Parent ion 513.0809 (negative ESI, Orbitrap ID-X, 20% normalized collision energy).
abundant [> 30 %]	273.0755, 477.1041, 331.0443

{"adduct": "[M+Cl]-", "formula": "C22H22O12"}
